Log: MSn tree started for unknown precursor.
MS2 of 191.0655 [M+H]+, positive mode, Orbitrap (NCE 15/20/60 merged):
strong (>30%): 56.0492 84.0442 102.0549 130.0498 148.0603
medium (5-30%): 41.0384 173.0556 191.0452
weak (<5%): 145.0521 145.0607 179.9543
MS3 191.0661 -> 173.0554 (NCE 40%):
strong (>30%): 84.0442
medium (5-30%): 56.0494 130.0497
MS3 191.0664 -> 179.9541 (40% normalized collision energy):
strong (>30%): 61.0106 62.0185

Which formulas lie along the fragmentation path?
C6H11N2O5+ -(H2O)-> C6H9N2O4+
- Determine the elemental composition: C6H10N2O5
- What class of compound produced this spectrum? Organic acids and derivatives > Carboxylic acids and derivatives > Amino acids, peptides, and analogues
- What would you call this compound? Carglumic acid
- Top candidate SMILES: NC(=O)NC(CCC(=O)O)C(=O)O
